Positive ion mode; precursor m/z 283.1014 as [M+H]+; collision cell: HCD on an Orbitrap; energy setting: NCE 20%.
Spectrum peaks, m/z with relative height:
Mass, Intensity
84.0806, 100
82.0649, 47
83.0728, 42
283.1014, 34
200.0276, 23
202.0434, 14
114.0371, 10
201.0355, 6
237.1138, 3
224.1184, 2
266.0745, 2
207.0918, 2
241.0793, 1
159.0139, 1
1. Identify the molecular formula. C15H14N4S
2. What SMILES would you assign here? N#Cc1ccc(-c2csc(NN=C3CCCC3)n2)cc1
3. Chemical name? Remodelin
